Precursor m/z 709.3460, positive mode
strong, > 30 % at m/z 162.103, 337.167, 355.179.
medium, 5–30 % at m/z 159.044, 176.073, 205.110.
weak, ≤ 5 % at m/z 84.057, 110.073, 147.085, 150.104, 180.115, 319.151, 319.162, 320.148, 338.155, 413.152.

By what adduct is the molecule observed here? [2M+H]+
Neutral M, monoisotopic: 354.1692
What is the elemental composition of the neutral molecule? C19H22N4O3
Annotated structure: Cc1cccc2cc(C(=O)NCC3CC(c4nncn4C)CC3O)oc12
Which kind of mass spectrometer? Bruker timsTOF Pro 2
CE: 60 eV
CCS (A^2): 254.1
